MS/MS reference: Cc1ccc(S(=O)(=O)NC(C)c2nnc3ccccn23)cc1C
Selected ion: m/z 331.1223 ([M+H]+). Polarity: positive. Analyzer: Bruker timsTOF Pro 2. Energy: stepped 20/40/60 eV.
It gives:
77.0389 : 0.03 C6H5+
78.0346 : 0.04
79.0543 : 0.03
93.0450 : 0.12
103.0545 : 0.03 C8H7+
105.0702 : 0.22 C8H9+
120.0562 : 0.57 C6H6N3+
146.0721 : 0.20 C8H8N3+
147.0702 : 0.04
169.0325 : 0.06 C8H9O2S+
331.1235 : 1.00 C16H19N4O2S+
CCS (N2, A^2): 178.8
